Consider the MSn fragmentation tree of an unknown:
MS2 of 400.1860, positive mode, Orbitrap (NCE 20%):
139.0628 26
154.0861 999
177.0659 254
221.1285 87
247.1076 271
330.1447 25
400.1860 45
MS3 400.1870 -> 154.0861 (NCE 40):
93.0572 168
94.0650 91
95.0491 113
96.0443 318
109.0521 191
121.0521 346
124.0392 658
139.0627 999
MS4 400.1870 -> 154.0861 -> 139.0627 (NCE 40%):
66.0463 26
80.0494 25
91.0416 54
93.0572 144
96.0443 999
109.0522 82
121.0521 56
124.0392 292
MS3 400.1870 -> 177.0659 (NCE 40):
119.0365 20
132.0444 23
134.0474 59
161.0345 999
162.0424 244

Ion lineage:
C21H26N3O5+ -(C13H14N2O3)-> C8H12NO2+ -(CH3)-> C7H9NO2+
C21H26N3O5+ -(C12H17NO3)-> C9H9N2O2+
Adduct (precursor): [M+H]+. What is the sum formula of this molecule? C21H25N3O5. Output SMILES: COc1cccc(NC(=O)Nc2ccc3c(c2)N(C)C(=O)C(C)(C)CO3)c1OC.
